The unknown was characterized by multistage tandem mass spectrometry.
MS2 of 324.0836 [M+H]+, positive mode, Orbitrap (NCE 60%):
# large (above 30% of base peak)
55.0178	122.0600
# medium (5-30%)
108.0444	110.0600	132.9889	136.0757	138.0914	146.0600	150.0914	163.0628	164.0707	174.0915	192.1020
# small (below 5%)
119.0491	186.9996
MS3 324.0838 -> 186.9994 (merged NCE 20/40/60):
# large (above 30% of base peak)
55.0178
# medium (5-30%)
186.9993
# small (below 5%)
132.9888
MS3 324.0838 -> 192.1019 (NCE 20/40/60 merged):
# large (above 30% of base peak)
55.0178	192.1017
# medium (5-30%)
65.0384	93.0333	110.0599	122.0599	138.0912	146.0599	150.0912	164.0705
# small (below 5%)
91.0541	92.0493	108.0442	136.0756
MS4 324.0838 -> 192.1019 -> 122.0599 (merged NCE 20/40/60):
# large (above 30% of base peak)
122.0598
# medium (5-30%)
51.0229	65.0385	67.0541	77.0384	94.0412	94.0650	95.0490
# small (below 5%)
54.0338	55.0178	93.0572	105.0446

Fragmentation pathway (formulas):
C14H18N3O2S2+ -(C8H11NO)-> C6H7N2OS2+
C14H18N3O2S2+ -(C3H4N2S2)-> C11H14NO2+ -(C4H6O)-> C7H8NO+
formula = C14H17N3O2S2
smiles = CCOc1ccc(NC(=O)CCSc2nnc(C)s2)cc1
name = N-(4-ethoxyphenyl)-3-[(5-methyl-1,3,4-thiadiazol-2-yl)sulfanyl]propanamide
